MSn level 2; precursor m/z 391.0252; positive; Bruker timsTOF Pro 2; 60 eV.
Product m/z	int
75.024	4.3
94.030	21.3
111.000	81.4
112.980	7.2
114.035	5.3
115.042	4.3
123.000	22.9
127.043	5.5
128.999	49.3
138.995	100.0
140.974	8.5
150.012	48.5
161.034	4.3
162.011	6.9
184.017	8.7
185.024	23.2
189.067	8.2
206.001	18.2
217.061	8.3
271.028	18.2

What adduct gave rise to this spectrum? [M+H]+. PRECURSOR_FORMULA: C18H13Cl2N2O4+. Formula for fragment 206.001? C10H5ClNO2+. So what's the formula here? C18H12Cl2N2O4. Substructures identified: amide, benzene ring, aryl chloride. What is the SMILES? O=C(Nc1cc2c(cc1Cl)OCCO2)c1cc(-c2cccc(Cl)c2)on1.
